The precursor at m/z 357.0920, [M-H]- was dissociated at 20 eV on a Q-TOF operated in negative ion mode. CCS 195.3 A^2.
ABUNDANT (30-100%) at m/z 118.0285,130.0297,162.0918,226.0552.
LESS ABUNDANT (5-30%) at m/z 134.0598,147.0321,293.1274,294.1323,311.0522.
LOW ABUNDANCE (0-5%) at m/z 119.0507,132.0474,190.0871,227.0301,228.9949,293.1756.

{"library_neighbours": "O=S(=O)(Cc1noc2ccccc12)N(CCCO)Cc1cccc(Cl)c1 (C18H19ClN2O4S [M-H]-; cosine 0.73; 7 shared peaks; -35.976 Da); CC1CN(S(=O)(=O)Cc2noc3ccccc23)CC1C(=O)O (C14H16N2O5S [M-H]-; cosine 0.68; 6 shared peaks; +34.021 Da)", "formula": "C18H18N2O4S", "precursor_ion": "C18H17N2O4S-", "fragments": "226.0552 C10H12NO3S-; 162.0918 C10H12NO-; 134.0598 C8H8NO-; 130.0297 C8H4NO-; 118.0285 C7H4NO-", "smiles": "O=S(=O)(Cc1noc2ccccc12)N1CC(CO)Cc2ccccc21"}
